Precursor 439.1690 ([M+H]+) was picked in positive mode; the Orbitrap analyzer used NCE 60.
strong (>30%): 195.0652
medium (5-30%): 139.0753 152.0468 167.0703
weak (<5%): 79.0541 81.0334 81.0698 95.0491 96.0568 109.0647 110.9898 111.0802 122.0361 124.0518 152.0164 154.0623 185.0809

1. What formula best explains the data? C24H26N2O4S
2. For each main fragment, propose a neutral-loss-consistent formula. 195.0652 C10H11O4+, 167.0703 C9H11O3+, 152.0468 C8H8O3+, 139.0753 C8H11O2+, 79.0541 C6H7+
3. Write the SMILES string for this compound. COc1cc(C(=O)NCC(c2cccs2)N2CCc3ccccc32)cc(OC)c1OC
